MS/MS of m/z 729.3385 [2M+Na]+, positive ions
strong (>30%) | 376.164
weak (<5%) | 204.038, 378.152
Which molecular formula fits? C20H23N3O3
Deduce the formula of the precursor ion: C40H46N6NaO6+
Product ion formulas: 376.164 C20H23N3NaO3+
Connectivity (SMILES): Cn1c(=O)[nH]cc(C(=O)N2CC3(CCCCC3)C2c2ccccc2)c1=O
Name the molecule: 3-methyl-5-{1-phenyl-2-azaspiro[3.5]nonane-2-carbonyl}-1,2,3,4-tetrahydropyrimidine-2,4-dione
Which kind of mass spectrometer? Bruker timsTOF Pro 2
Energy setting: 40 eV
Collision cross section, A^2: 279.6
